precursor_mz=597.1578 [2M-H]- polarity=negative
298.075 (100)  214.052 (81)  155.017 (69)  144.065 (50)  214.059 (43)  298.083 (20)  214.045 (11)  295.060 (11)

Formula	C13H17NO5S
Fragments	298.075 C13H16NO5S-; 155.017 C7H7O2S-; 144.065 C6H10NO3-
Smiles	O=C(O)CC1CN(S(=O)(=O)Cc2ccccc2)CCO1
Instrument	Bruker timsTOF Pro 2
Collision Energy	40 eV
Ccs	228.4
